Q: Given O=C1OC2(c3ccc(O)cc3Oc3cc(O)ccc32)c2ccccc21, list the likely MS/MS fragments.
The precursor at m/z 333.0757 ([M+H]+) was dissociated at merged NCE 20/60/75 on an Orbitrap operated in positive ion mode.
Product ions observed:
strong (>30%): 333.076 [C20H13O5+]
medium (5-30%): 202.078 203.086 215.086 231.081 258.068 [C18H10O2+] 259.075 [C18H11O2+] 271.076 [C19H11O2+] 287.071 [C19H11O3+] 289.086 [C19H13O3+]
weak (<5%): 189.070 213.070 218.073 229.050 [C13H9O4+] 233.096 242.073 [C18H10O+] 243.081 [C18H11O+] 260.083 [C18H12O2+] 261.091 [C18H13O2+] 305.081 [C19H13O4+]
